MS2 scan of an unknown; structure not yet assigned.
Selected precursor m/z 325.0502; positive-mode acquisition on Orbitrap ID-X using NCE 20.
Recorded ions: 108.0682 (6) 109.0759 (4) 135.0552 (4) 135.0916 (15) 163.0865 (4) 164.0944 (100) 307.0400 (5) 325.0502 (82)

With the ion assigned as [M+H]+, the free molecule has mass 325.0502 - 1.0073 = 324.0429.
Exam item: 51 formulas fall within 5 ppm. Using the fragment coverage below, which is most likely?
C14H14ClN2O3P -0.4 ppm, 100%
C10H13FN2O7S +0.5 ppm, 100%
C15H14Cl2N2O2 -1.0 ppm, 100%
C9H11F2N4O5P -1.8 ppm, 100%
C10H11ClF2N4O4 -2.4 ppm, 100%
Fragment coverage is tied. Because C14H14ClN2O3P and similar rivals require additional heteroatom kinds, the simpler C15H14Cl2N2O2 is chosen (-1.0 ppm; RDBE 9).
Diagnostic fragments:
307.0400 C15H13Cl2N2O+, loss of water (H2O)
164.0944 C9H12N2O+, loss of C6H3Cl2O
163.0865 C9H11N2O+, loss of C6H4Cl2O
135.0916 C8H11N2+, loss of C7H4Cl2O2
135.0552 C7H7N2O+, loss of C8H8Cl2O
109.0759 C6H9N2+, loss of C9H6Cl2O2
108.0682 C6H8N2+, loss of C9H7Cl2O2
These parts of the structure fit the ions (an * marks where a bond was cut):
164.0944 *C(C)C(=O)Nc1cc(C)ccn1
163.0865 *C(C)C(=O)Nc1cc(C)ccn1
135.0552 *C(=O)Nc1cc(C)ccn1
109.0759 *Nc1cc(C)ccn1
Solution: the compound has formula C15H14Cl2N2O2 and SMILES O(c1ccc(Cl)cc1Cl)C(C)C(=O)Nc1cc(C)ccn1.
